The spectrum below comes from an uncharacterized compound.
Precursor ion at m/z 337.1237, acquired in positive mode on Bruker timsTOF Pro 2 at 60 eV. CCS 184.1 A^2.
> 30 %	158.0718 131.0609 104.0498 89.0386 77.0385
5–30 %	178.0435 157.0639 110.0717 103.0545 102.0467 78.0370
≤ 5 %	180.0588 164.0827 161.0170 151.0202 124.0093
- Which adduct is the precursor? [M+H]+
- Candidate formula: C17H16N6S
- Proposed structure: c1(NCc2cccc(-n3cncn3)c2)nc(CC)nc2sccc12
